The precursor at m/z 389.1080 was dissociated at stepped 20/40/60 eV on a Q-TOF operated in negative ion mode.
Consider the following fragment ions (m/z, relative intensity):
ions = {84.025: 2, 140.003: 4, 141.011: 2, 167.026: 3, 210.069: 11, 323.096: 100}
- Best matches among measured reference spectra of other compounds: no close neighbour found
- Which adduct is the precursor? [M+HCOO]-
- Formula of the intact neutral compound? C16H19ClF2N2O2
- Resolved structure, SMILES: CC1C(c2cccc(Cl)c2)OCCN1C(=O)NC1CC1C(F)F
